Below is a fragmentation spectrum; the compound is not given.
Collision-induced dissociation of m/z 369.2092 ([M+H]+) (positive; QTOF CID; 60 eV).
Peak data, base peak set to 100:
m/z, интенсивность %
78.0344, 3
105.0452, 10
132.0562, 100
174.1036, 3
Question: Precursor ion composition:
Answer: C21H26FN4O+
Question: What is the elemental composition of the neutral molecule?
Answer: C21H25FN4O
Question: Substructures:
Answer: tertiary amine, benzene ring, pyridine, piperidine, pyrazole, aryl fluoride
Question: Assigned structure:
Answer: CC(C)n1ncc2cc(CN3CCC(Oc4ccc(F)cc4)CC3)cnc21
Question: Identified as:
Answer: 4-(4-fluorophenoxy)-1-{[1-(propan-2-yl)-1H-pyrazolo[3,4-b]pyridin-5-yl]methyl}piperidine
